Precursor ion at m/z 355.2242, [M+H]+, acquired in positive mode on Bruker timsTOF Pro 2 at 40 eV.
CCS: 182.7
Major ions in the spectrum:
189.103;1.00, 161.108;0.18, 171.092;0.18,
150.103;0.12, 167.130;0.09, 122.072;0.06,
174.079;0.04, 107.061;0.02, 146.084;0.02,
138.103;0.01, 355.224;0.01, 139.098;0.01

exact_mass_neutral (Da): 354.2168. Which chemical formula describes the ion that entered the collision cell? C19H27N6O+. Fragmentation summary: 189.103 C11H13N2O+, 171.092 C11H11N2+, 161.108 C10H13N2+. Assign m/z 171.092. C11H11N2+. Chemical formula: C19H26N6O. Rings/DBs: 10. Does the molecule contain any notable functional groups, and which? amide; aniline nitrogen; pyridine; pyrrolidine. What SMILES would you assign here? CC1CN(c2ccccn2)CC1C(=O)NCc1nnc(C2CCC2)n1C.
